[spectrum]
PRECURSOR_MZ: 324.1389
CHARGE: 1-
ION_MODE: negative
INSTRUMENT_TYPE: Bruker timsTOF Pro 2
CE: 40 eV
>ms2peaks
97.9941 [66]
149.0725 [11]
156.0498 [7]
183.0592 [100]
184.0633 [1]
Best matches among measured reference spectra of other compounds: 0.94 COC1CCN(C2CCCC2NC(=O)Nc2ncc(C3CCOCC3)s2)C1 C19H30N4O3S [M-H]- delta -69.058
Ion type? [M-H]-
Neutral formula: C15H23N3O3S
Exercise: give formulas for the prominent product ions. 183.0592 C8H11N2OS-, 156.0498 C7H10NOS-, 97.9941 C3H2N2S-
Structure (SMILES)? CC1(NC(=O)Nc2ncc(C3CCOCC3)s2)CCCOC1
